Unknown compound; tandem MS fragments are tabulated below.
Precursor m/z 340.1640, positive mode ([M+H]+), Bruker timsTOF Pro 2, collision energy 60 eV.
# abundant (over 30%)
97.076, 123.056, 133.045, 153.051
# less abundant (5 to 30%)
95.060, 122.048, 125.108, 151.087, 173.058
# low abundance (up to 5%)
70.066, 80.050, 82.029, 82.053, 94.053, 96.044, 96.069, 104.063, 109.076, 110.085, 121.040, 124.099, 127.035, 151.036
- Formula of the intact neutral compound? C17H20F3N3O
- Inferred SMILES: N(C(=O)c1c(C)nn(CC)c1C)C(C)c1ccc(C(F)(F)F)cc1
- Annotated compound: 1-ethyl-3,5-dimethyl-N-{1-[4-(trifluoromethyl)phenyl]ethyl}-1H-pyrazole-4-carboxamide
